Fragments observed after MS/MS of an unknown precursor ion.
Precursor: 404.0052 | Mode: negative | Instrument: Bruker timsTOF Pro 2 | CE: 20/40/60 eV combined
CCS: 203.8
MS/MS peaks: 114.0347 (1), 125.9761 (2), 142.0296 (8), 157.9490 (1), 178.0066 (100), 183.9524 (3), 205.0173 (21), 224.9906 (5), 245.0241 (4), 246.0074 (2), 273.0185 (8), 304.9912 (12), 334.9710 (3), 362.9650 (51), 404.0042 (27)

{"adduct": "[M-H]-", "neutral_mass": "405.0121", "fragments": "362.9650 C13H6ClN5O2S2-, 205.0173 C10H6ClN2O-", "formula": "C16H12ClN5O2S2", "groups": "amide; thioether; benzene ring; aryl chloride", "smiles": "C=CCSc1nnc(NC(=O)c2nn(-c3cccc(Cl)c3)ccc2=O)s1"}
